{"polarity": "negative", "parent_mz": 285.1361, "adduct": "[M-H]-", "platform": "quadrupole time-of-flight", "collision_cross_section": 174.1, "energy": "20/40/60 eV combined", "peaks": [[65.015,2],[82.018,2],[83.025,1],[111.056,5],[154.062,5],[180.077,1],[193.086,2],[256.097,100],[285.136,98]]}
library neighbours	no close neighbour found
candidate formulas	C15H18N4O2 (+1.4 ppm), C12H22ClF3N2 (+3.5 ppm), C14H22O6 (+6.1 ppm), C9H20F2N4O4 (-6.6 ppm), C8H15FN10O (+6.8 ppm); 24 CHNOPSFCl formulas within 10 ppm
formula	C15H18N4O2
smiles	CCOc1cc(C(=O)NCC2CC2c2cccnc2)n[nH]1
name	5-ethoxy-N-{[(1R,2R)-2-(pyridin-3-yl)cyclopropyl]methyl}-1H-pyrazole-3-carboxamide
